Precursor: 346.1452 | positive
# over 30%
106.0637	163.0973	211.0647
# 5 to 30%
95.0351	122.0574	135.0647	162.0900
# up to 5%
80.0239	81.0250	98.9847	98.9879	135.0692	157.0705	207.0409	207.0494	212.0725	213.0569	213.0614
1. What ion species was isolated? [M+Na]+
2. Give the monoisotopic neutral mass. 323.1555
3. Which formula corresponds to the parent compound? C17H25NO3S
4. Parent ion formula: C17H25NNaO3S+
5. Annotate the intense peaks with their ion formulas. 211.0647 C8H14NNaO2S+, 163.0973 C8H14NNaO+, 106.0637 C5H9NNa+
6. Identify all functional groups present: amide; methoxy; benzene ring
7. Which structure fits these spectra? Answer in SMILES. COc1ccc(C)cc1CS(=O)C(C)C(=O)NC1CCCC1
8. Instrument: Bruker timsTOF Pro 2
9. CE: 40 eV
10. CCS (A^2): 184.0
